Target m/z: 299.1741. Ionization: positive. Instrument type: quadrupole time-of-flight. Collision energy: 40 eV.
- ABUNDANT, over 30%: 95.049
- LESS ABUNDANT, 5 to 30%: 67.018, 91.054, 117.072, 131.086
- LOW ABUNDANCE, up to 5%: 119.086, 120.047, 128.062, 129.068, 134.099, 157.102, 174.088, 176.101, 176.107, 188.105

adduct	[M+Na]+
neutral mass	276.1838
formula	C16H24N2O2
groups	amide; primary amine; benzene ring; morpholine
smiles	CC1(C)CN(C(=O)CCC(N)c2ccccc2)CCO1
